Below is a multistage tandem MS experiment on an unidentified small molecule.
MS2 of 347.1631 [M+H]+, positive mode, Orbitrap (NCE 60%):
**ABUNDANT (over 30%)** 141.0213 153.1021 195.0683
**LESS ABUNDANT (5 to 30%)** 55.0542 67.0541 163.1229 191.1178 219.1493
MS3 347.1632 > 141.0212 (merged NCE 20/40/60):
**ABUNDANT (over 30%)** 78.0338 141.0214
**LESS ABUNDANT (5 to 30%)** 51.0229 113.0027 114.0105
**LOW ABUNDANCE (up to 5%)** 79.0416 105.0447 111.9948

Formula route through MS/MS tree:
C18H24ClN4O+ -(C12H18N2O)-> C6H6ClN2+
{"formula": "C18H23ClN4O", "smiles": "CC(C)(C)c1ccc(=O)n(C2CCN(c3ccncc3Cl)CC2)n1"}
